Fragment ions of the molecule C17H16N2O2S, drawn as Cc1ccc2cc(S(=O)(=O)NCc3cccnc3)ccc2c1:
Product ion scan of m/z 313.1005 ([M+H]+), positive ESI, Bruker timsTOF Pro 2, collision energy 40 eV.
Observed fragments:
79.0428 41 C5H5N+
92.0505 11 C6H6N+
93.0584 4 C6H7N+
107.0613 100 C6H7N2+
115.0556 3
141.0704 23 C11H9+
169.0771 3
313.1013 14 C17H17N2O2S+
